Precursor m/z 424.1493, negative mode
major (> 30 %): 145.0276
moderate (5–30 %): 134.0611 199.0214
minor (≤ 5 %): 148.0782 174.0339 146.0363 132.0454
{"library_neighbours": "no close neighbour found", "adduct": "[M+HCOO]-", "neutral_mass": "379.1508", "formula": "C19H20F3N3O2", "smiles": "CNC(=O)c1ccc(CNC(=O)NC(C)c2ccc(C(F)(F)F)cc2)cc1", "instrument": "Bruker timsTOF Pro 2", "collision_energy": "60 eV", "ccs": "198.4"}
